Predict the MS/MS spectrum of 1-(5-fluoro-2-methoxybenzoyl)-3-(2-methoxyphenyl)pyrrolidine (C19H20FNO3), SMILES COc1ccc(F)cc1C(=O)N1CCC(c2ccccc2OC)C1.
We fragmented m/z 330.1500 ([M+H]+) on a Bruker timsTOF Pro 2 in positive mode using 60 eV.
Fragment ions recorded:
m/z  height  ion
153.0352  94  C8H6FO2+
138.0116  35  C7H3FO2+
131.0500  5
125.0401  3  C7H6FO+
123.0247  3  C7H4FO+
110.0167  100  C6H3FO+
103.0552  3
97.0453  22  C6H6F+
95.0296  100  C6H4F+
91.0547  9  C7H7+
82.0220  12  C5H3F+
81.0143  5  C5H2F+
77.0394  15
75.0238  14
74.0160  7
